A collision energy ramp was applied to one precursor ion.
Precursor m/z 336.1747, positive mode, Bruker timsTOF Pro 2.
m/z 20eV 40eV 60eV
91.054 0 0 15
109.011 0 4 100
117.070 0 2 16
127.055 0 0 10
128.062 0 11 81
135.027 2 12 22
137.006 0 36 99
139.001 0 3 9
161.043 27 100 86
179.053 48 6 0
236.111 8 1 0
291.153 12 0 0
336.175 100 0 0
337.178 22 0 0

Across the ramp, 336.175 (C17H26N3O2S+) is the base peak at the low end and 109.011 (C6H5S+) at the high end.
What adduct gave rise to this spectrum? [M+H]+. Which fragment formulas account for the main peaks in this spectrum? 291.153 C16H23N2OS+, 179.053 C10H11OS+, 161.043 C10H9S+, 137.006 C7H5OS+, 135.027 C8H7S+, 109.011 C6H5S+. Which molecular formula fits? C17H25N3O2S. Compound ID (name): 2-{4-[2-(propan-2-ylsulfanyl)benzoyl]-1,4-diazepan-1-yl}acetamide. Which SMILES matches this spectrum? CC(C)Sc1ccccc1C(=O)N1CCCN(CC(N)=O)CC1.
